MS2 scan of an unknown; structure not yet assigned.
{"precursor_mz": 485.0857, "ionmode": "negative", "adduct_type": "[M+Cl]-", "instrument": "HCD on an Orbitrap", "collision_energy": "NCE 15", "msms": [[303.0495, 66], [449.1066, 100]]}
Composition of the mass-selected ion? C21H22ClO11-. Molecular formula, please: C21H22O11. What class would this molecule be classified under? Phenylpropanoids and polyketides > Flavonoids > Flavonoid glycosides. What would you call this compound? Taxifolin 7-O-rhamnoside. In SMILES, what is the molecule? CC1OC(Oc2cc(O)c3c(c2)OC(c2ccc(O)c(O)c2)C(O)C3=O)C(O)C(O)C1O. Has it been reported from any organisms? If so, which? Hypericum japonicum.
